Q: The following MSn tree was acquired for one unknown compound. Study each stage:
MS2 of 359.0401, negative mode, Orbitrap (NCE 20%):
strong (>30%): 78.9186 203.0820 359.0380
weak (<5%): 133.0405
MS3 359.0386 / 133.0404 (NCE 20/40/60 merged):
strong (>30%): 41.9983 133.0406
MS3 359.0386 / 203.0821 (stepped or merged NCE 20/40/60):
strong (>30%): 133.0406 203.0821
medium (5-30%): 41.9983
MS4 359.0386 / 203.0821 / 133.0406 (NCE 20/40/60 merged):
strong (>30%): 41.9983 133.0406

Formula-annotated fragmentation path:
C17H16BrN2O2-, minus C10H11BrO gives C7H5N2O-
C17H16BrN2O2-, minus C6H5Br gives C11H11N2O2-, minus C4H6O gives C7H5N2O-
Adduct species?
[M-H]-
What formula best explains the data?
C17H17BrN2O2
Into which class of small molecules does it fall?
Benzene and substituted derivatives / Anilides
Annotation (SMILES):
CCCC(=O)Nc1cccc(NC(=O)c2ccccc2Br)c1
